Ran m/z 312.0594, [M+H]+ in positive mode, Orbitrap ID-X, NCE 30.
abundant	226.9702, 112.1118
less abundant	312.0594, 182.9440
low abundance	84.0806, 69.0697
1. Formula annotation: C14H18BrNO2
2. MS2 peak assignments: 226.9702 C9H8BrO2+, 182.9440 C7H4BrO+, 112.1118 C7H14N+
3. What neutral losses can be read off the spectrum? C5H11N (piperidine) to 226.9702
4. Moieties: ester; tertiary amine; benzene ring; piperidine; aryl bromide
5. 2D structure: O=C(OCCN1CCCCC1)c1ccc(Br)cc1
